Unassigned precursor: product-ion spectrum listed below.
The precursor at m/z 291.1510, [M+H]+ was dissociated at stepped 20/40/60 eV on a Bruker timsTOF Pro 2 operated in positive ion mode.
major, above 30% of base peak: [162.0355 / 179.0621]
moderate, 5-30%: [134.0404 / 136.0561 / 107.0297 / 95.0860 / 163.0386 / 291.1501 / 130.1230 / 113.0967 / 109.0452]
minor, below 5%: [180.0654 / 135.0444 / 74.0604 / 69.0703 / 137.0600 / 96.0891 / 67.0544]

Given [M+H]+, one obtains M = 291.1510 - 1.0073 = 290.1437 Da.
How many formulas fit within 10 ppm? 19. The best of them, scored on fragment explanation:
C8H21ClF2N6O +1.3 ppm, 42%
C7H21F2N6O2P +1.9 ppm, 71%
C16H19FN2O2 +2.3 ppm, 93%
C11H20ClFN6 +5.2 ppm, 62%
C11H22N4O3S +8.5 ppm, 84%
Assigning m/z 109.0452 as C7H6F+ works for C16H19FN2O2; the same peak has no subformula in C11H22N4O3S.
The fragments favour C16H19FN2O2 (+2.3 ppm; RDBE 8).
Working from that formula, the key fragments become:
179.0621 C9H8FN2O+, loss of C7H12O
162.0355 C9H5FNO+, loss of C7H15NO
136.0561 C8H7FN+, loss of C8H13NO2
134.0404 C8H5FN+, loss of C8H15NO2
130.1230 C7H16NO+, loss of C9H4FNO
113.0967 C7H13O+, loss of C9H7FN2O
95.0860 C7H11+, loss of C9H9FN2O2
Here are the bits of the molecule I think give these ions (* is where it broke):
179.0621 *NC(=O)c1c[nH]c2cc(F)ccc12
162.0355 *C(=O)c1c[nH]c2cc(F)ccc12
136.0561 *c1c[nH]c2cc(F)ccc12
134.0404 *c1c[nH]c2cc(F)ccc12
Note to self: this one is CC1(C)CC(NC(=O)c2c[nH]c3cc(F)ccc23)CCO1, C16H19FN2O2.
